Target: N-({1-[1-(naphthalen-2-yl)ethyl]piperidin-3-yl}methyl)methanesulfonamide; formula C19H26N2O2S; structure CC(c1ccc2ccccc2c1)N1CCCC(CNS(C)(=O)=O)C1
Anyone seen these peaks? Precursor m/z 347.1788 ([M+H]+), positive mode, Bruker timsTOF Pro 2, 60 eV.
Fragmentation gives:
155.0860 100
153.0704 55
154.0776 34
127.0546 25
129.0701 25
115.0545 22
128.0621 18
77.0386 7
152.0621 6
98.0966 2
Collision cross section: 183.6
